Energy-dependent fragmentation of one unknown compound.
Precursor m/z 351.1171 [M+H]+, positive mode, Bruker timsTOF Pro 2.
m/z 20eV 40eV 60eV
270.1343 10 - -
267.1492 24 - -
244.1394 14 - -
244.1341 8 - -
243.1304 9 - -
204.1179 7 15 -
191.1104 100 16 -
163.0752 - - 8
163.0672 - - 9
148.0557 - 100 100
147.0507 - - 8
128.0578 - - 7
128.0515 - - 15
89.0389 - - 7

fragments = 148.0557 C9H7FN+
formula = C17H19FN2O3S
smiles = Cc1cc(CS(=O)(=O)N2CC3(CCCC3)c3cccc(F)c32)no1
